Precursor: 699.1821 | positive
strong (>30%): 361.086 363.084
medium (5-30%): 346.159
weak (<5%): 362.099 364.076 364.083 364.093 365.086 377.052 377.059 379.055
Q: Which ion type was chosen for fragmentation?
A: [2M+Na]+
Q: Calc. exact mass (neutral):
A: 338.0968
Q: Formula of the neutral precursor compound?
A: C15H19ClN4OS
Q: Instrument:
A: Bruker timsTOF Pro 2
Q: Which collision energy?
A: 20 eV
Q: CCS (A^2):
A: 251.8
